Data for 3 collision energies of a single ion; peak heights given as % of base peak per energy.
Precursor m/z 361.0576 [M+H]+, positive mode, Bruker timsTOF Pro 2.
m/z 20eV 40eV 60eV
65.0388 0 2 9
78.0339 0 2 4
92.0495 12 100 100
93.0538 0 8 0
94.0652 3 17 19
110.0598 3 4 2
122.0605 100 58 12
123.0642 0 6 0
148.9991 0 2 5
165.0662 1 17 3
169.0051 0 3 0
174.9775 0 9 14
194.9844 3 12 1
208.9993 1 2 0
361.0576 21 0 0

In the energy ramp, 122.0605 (C7H8NO+) starts as the base peak and 92.0495 (C6H6N+) ends as it.
{"fragments": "194.9844 C5H2F3N2OS+; 174.9775 C5HF2N2OS+; 165.0662 C8H9N2O2+; 122.0605 C7H8NO+; 94.0652 C6H8N+; 92.0495 C6H6N+", "formula": "C13H11F3N4O3S", "smiles": "c1sc(NC(=O)C(=O)NCc2cccnc2OC)nc1C(F)(F)F"}
